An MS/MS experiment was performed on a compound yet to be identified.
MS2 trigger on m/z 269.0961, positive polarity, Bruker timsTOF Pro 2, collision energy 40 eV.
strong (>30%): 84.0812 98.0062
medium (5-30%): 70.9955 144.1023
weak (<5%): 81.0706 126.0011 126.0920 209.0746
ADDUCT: [M+H]+
FORMULA: C12H16N2O3S
SMILES: C(=O)(Cc1cscn1)N1CCCCC1CC(=O)O
